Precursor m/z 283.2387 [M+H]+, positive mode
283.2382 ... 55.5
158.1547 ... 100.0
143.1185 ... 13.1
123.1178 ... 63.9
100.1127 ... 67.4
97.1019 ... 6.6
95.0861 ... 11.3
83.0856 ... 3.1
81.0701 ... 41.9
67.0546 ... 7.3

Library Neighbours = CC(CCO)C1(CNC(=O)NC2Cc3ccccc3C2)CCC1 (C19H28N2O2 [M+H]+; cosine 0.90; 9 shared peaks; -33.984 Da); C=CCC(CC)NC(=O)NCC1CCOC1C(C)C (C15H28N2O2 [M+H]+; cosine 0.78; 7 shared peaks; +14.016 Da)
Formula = C16H30N2O2
Fragments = 158.1547 C9H20NO+; 143.1185 C7H15N2O+; 123.1178 C9H15+; 100.1127 C6H14N+; 81.0701 C6H9+
Smiles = CC(CCO)C1(CNC(=O)NC2CCCCC2)CCC1
Name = 1-cyclohexyl-3-{[1-(4-hydroxybutan-2-yl)cyclobutyl]methyl}urea
Instrument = Bruker timsTOF Pro 2
Collision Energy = 20 eV
Ccs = 172.8
